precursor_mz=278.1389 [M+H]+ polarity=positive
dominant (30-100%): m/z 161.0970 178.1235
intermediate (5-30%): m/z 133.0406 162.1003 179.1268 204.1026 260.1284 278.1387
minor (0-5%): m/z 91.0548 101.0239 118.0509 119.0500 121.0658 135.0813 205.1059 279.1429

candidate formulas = C15H19NO4 (+0.8 ppm), C12H20FNO5 (-3.3 ppm), C16H15N5 (-4.0 ppm), C13H24FNS2 (-6.5 ppm), C13H16FN5O (-8.2 ppm); 15 CHNOPSFCl formulas within 10 ppm
formula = C15H19NO4
smiles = COc1ccccc1C1(CNC(=O)C(C)C(=O)O)CC1
instrument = Bruker timsTOF Pro 2
collision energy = 20 eV
ccs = 161.3
